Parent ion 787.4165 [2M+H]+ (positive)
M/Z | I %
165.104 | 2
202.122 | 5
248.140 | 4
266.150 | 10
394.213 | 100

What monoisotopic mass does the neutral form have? 393.2052. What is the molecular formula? C23H27N3O3. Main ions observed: 394.213 C23H28N3O3+, 266.150 C13H20N3O3+, 248.140 C13H18N3O2+, 202.122 C13H16NO+. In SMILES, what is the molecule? CN(C)C(=O)c1cccc(NC(=O)CN2CCOC3(CCc4ccccc43)C2)c1. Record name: 3-(2-{2,3-dihydrospiro[indene-1,2'-morpholin]-4'-yl}acetamido)-N,N-dimethylbenzamide. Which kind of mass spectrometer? Bruker timsTOF Pro 2. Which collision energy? 40 eV. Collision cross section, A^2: 279.9.
